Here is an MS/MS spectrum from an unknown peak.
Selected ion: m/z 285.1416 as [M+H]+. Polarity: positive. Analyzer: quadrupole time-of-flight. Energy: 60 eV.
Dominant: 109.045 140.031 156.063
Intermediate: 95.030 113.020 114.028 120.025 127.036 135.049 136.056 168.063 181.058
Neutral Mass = 284.1336
Precursor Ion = C14H19F2N2O2+
Formula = C14H18F2N2O2
Rdbe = 6
Smiles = CCC(C(=O)O)N1CCN(c2cc(F)ccc2F)CC1
Name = 2-[4-(2,5-difluorophenyl)piperazin-1-yl]butanoic acid
